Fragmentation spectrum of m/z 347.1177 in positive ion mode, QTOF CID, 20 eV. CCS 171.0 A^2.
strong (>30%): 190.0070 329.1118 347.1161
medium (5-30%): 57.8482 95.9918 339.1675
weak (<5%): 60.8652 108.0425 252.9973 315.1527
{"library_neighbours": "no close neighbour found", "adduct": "[M+H]+", "formula": "C16H18N4O3S", "fragments": "190.0070 C8H4N3OS+; 108.0425 C6H6NO+; 95.9918 C4H2NS+", "rdbe": "10", "smiles": "c1ccnc(-c2nc(C(=O)N3CCCC(CCC(=O)O)C3)cs2)n1"}
